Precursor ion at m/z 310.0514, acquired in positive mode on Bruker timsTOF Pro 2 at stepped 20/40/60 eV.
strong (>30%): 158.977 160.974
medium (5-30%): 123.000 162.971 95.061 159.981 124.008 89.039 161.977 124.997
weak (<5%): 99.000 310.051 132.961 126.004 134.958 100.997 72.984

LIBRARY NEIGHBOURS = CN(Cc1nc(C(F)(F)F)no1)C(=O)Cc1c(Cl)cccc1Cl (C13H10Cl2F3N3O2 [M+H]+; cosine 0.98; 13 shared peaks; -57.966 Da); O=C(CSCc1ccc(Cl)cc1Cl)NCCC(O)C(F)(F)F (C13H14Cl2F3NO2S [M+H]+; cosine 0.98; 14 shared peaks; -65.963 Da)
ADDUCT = [M+H]+
FORMULA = C14H13Cl2N3O
SMILES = Cc1cnc(C(=O)N(C)Cc2ccc(Cl)c(Cl)c2)cn1
